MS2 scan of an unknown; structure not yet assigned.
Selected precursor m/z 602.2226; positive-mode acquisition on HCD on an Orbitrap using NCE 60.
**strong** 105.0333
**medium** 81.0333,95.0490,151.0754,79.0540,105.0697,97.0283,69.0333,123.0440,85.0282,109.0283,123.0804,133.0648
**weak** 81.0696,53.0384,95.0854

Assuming [M+NH4]+, subtracting the adduct gives 602.2226 - 18.0338 = 584.1888 Da for the neutral.
Even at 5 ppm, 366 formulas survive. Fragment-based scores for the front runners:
C22H36N2O14S +0.1 ppm, 100%
C36H34Cl2O3 +0.5 ppm, 100%
C30H32O12 -1.0 ppm, 100%
Fragment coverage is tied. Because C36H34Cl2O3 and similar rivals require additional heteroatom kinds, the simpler C30H32O12 is chosen (-1.0 ppm; RDBE 15).
Sub-formulas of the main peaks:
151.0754 C9H11O2+, loss of C21H25NO10
105.0333 C7H5O+, loss of C23H31NO11; benzoyl
95.0490 C6H7O+, loss of C24H29NO11
81.0333 C5H5O+, loss of C25H31NO11
79.0540 C6H7+, loss of C24H29NO12
Give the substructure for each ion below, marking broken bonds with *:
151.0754 *C(*)COC(=O)c1ccccc1
Hit: Benzoylpaeoniflorin, C30H32O12, CC12CC3(O)OC(O1)C1(COC(=O)c4ccccc4)C3CC21OC1OC(COC(=O)c2ccccc2)C(O)C(O)C1O
Q: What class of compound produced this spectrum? Lipids and lipid-like molecules > Prenol lipids > Terpene glycosides
